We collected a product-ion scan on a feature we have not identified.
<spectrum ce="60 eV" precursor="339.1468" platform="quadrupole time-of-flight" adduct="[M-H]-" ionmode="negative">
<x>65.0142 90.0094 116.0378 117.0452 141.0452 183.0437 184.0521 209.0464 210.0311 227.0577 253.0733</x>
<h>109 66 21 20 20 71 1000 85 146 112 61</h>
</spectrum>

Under [M-H]-, neutral M equals 339.1468 + 1.0073 = 340.1541 Da.
10 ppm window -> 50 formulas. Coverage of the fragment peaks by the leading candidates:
C18H20N4O3 +1.6 ppm, 100%
C16H25N2O4P -3.3 ppm, 96%
C17H25ClN2O3 -3.8 ppm, 95%
C14H24F3N2O2P +3.9 ppm, 92%
Preferred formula C18H20N4O3 -- +1.6 ppm, RDBE 11, strongest fragment support.
Breaking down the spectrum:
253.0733 C13H9N4O2-, loss of C5H10O
227.0577 C11H7N4O2-, loss of C7H12O
210.0311 C11H4N3O2-, loss of C7H15NO
209.0464 C11H5N4O-, loss of C7H14O2
184.0521 C10H6N3O-, loss of C8H13NO2
Q: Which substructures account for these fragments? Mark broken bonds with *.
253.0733 *C(C)NC(=O)c1c[nH]n2c1nc(=O)c1ccccc12
227.0577 *NC(=O)c1c[nH]n2c1nc(=O)c1ccccc12
210.0311 *C(=O)c1c[nH]n2c1nc(=O)c1ccccc12
184.0521 *c1c[nH]n2c1nc(=O)c1ccccc12
Match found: C18H20N4O3 / CC(CC1(O)CCC1)NC(=O)c1c[nH]n2c1nc(=O)c1ccccc12
